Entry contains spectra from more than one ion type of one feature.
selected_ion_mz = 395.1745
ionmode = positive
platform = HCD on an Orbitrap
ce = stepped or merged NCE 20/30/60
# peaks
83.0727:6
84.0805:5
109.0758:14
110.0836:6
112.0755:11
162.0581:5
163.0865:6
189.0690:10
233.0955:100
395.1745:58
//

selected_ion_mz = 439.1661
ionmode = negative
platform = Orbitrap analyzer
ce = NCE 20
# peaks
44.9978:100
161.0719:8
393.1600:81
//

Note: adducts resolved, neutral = 394.1672 from 395.1745 as [M+H]+, 394.1679 from 439.1661 as [M+HCOO]-.
1. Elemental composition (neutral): C18H26N4O4S
2. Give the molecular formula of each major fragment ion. from the [M+HCOO]- precursor, 393.1600 C18H25N4O4S-, 161.0719 C9H9N2O-
3. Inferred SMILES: Cc1nn(CCNC(=O)C2CCN(S(C)(=O)=O)CC2)c(C)c1-c1ccco1
